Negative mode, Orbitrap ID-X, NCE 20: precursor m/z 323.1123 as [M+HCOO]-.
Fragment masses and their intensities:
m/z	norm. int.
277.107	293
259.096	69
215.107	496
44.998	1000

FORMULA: C15H18O5
GROUPS: lactone; ketone; alcohol
NAME: 11beta,13-Dihydrolactucin
SMILES: CC1=C2C(=O)C=C(CO)C2C2OC(=O)C(C)C2C(O)C1
